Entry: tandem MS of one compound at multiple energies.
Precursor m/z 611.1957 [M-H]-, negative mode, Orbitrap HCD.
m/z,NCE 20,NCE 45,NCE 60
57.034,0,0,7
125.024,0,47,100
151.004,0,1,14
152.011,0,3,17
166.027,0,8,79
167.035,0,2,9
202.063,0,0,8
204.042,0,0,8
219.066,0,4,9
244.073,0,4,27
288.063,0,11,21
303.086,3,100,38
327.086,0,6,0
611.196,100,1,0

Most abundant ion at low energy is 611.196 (C28H35O15-); at high energy it is 125.024 (C6H5O3-).
Question: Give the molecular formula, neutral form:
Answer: C28H36O15
Question: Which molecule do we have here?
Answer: neohesperidin dihydrochalcone
Question: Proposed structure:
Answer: COc1ccc(CCC(=O)c2c(O)cc(OC3OC(CO)C(O)C(O)C3OC3OC(C)C(O)C(O)C3O)cc2O)cc1O
Question: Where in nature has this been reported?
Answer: Vicia faba, Citrus reticulata, Citrus deliciosa
